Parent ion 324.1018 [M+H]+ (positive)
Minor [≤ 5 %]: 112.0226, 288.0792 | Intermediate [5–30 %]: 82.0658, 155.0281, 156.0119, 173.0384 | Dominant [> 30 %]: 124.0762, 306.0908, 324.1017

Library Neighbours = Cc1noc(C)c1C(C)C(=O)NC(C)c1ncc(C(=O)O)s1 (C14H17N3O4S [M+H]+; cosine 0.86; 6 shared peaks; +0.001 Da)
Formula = C14H17N3O4S
Fragments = 306.0908 C14H16N3O3S+; 156.0119 C6H6NO2S+; 124.0762 C7H10NO+
Smiles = Cc1nc(CNC(=O)C(C)c2c(C)noc2C)sc1C(=O)O
Instrument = Bruker timsTOF Pro 2
Collision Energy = 20 eV
Ccs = 177.3
